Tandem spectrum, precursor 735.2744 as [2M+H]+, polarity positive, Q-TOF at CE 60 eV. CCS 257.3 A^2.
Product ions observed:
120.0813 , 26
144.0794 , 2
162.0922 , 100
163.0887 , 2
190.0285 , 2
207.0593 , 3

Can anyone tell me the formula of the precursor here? C40H37F2N6O6+. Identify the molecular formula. C20H18FN3O3. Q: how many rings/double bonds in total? 13. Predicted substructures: amide; benzene ring; aryl fluoride. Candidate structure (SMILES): CC(=O)Nc1cccc(C(C)NC(=O)c2cc(-c3ccccc3F)on2)c1. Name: N-[1-(3-acetamidophenyl)ethyl]-5-(2-fluorophenyl)-1,2-oxazole-3-carboxamide.
